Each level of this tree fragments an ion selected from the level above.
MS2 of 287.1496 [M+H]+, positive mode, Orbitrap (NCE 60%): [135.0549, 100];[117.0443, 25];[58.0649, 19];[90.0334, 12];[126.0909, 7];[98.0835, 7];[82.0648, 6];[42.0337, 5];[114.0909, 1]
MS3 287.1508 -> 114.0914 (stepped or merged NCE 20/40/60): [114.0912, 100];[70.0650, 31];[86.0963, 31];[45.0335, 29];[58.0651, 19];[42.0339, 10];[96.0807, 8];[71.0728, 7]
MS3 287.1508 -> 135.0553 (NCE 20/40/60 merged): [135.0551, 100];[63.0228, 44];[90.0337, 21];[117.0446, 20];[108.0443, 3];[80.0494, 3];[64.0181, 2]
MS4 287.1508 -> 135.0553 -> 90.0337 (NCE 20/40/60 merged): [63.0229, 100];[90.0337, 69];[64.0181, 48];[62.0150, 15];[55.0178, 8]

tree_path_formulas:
C15H19N4O2+ -(C9H7N3O)-> C6H12NO+
C15H19N4O2+ -(C8H12N2O)-> C7H7N2O+ -(CH3NO)-> C6H4N+
Formula: C15H18N4O2
Smiles: O=C(c1ccc(C#N)c(C)n1)N1CC2OCCN(C)C2C1
